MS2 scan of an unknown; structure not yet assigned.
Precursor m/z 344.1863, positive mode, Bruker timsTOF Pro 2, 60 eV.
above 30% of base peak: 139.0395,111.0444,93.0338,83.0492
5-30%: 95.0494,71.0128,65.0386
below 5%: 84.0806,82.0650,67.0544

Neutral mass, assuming [M+H]+: 344.1863 - 1.0073 = 343.1790 Da.
Of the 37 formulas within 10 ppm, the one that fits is C20H25NO4 (+1.9 ppm, RDBE 9).
Peak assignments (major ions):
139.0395 C7H7O3+, loss of C13H19NO
111.0444 C6H7O2+, loss of C14H19NO2
95.0494 C6H7O+, loss of C14H19NO3
93.0338 C6H5O+, loss of C14H21NO3
84.0806 C5H10N+, loss of C15H16O4; tetrahydropyridinium (piperidine type)
83.0492 C5H7O+, loss of C15H19NO3
82.0650 C5H8N+, loss of C15H18O4
67.0544 C5H7+, loss of C15H19NO4
65.0386 C5H5+, loss of C15H21NO4
Putative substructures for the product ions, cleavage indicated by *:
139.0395 *Cc1cc(C)c(C(=O)O)o1
111.0444 *C(=O)c1oc(*)cc1C
95.0494 *Cc1cc(C)c(*)o1
93.0338 *Cc1cc(C)c(*)o1
Verdict: Cc1ccc(C)c(OC2CCN(Cc3cc(C)c(C(=O)O)o3)CC2)c1 (formula C20H25NO4).
